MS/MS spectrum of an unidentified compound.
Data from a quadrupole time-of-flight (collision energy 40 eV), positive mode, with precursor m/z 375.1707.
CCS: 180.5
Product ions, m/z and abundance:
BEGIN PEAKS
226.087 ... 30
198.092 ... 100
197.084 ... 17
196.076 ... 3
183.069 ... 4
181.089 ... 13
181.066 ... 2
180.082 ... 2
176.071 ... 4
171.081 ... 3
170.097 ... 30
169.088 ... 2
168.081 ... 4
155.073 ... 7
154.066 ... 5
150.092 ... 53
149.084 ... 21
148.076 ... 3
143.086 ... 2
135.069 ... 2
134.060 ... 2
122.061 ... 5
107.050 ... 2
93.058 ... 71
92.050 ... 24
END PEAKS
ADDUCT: [M+H]+
FORMULA: C23H22N2O3
SMILES: Cc1ccc2c(c1)OCCN2C(=O)Cc1cccc(OCc2cccnc2)c1
NAME: 1-(7-methyl-3,4-dihydro-2H-1,4-benzoxazin-4-yl)-2-{3-[(pyridin-3-yl)methoxy]phenyl}ethan-1-one
